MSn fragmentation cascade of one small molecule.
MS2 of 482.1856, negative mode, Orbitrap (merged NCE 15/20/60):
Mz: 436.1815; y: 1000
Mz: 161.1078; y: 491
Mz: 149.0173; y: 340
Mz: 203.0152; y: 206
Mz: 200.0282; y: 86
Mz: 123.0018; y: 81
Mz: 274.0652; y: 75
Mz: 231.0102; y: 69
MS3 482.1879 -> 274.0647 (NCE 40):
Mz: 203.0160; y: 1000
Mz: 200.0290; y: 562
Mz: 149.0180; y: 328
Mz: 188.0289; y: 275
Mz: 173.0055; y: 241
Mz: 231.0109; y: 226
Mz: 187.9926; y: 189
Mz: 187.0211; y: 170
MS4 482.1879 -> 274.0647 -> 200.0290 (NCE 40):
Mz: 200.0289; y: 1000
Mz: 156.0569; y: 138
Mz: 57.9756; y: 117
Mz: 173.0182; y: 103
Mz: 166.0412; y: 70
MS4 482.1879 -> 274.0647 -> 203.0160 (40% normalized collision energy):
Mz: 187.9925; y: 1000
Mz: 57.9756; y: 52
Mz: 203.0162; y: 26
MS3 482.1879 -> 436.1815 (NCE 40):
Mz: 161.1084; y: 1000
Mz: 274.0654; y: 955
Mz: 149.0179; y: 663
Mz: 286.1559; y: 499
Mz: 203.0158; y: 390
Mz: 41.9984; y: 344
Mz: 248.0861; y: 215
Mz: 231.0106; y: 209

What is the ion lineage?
C24H28N5O4S- -(C11H16N2O2)-> C13H12N3O2S- -(C3H6O2)-> C10H6N3S-
C24H28N5O4S- -(C11H16N2O2)-> C13H12N3O2S- -(C4H7O)-> C9H5N3OS-
C24H28N5O4S- -(CH2O2)-> C23H26N5O2S-
adduct	[M+HCOO]-
formula	C23H27N5O2S
smiles	CCCC(NC(=O)c1cnc2snc(C)c2c1)C(=O)Nc1cccc(N2CCCC2)c1
